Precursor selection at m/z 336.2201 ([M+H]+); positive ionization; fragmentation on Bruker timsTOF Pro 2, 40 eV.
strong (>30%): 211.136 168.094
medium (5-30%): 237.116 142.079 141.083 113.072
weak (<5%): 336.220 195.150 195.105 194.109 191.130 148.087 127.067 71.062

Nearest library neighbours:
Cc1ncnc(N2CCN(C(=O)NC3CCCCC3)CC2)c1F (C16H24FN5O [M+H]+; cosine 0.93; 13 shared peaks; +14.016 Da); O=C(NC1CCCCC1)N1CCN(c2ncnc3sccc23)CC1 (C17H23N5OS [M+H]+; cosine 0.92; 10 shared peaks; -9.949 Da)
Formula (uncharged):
C17H26FN5O
Structure, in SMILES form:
CCc1ncnc(N2CCN(C(=O)NC3CCCCC3)CC2)c1F
